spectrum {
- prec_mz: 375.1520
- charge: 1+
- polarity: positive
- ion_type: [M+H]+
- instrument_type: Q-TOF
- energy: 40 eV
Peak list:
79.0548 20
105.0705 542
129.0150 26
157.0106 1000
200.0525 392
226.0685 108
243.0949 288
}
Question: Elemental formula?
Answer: C20H20F2N2O3
Question: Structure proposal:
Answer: Cc1ccc(CC(=O)N2CCN(C(=O)c3c(F)ccc(O)c3F)CC2)cc1
Question: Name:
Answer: 1-[4-(2,6-difluoro-3-hydroxybenzoyl)piperazin-1-yl]-2-(4-methylphenyl)ethan-1-one
